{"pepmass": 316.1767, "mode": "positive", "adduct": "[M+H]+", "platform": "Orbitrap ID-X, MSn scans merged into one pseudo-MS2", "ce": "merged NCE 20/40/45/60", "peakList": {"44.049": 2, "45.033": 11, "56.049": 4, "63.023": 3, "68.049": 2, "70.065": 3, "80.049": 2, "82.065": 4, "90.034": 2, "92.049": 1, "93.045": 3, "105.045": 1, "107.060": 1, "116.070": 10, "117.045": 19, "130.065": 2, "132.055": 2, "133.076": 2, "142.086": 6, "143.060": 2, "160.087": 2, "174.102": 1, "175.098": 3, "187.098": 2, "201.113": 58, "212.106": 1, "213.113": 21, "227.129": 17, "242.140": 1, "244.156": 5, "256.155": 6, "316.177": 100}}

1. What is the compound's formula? C16H21N5O2
2. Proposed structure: COCC(=O)N1CCN(c2cc(-n3cccc3)nc(C)n2)CC1
